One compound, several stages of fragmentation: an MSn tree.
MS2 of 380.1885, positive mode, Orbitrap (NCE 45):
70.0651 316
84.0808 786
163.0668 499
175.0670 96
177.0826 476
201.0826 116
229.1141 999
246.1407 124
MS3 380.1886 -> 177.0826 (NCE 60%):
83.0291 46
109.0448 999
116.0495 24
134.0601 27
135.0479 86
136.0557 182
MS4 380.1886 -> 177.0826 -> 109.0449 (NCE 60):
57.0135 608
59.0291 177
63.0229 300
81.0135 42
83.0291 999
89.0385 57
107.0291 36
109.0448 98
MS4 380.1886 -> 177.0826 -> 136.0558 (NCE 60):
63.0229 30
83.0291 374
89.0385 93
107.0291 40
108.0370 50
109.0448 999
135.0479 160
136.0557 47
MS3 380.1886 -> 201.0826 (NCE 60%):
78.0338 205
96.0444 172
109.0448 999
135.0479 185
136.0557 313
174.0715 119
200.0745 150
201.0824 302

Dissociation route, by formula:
C21H23FN5O+ -(C11H13N3O)-> C10H10FN2+ -(C2H3N)-> C8H7FN+
C21H23FN5O+ -(C9H13N3O)-> C12H10FN2+
- Which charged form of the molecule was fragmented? [M+H]+
- Formula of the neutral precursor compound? C21H22FN5O
- Which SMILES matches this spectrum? O=C(CCc1cncnc1)N1CCCCC1c1ncc(-c2cccc(F)c2)[nH]1
